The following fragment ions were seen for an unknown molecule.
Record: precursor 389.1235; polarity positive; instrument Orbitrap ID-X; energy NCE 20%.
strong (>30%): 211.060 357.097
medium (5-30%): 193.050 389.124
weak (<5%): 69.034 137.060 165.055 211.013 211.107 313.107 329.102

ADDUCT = [M+H]+
PRECURSOR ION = C20H21O8+
NEUTRAL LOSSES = CH4O (methanol) to 357.097
FORMULA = C20H20O8
NP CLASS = Polyketides / Cyclic polyketides
GROUPS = ester, ketone, methoxy, benzene ring
SMILES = CC=Cc1occ(C(=O)c2c(OC)cc(OC)cc2C(=O)OC)c(=O)c1OC
NAME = 3-O-methylfunicone
